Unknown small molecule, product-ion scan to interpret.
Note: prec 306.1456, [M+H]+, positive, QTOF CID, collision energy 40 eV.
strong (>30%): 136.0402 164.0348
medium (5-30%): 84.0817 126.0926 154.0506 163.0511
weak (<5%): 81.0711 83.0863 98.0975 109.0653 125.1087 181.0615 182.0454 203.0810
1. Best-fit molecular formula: C15H19N3O4
2. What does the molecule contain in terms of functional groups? amide, lactam, pyridine
3. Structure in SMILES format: CC1(C)NC(=O)CCC1NC(=O)c1cc2c(cn1)OCCO2
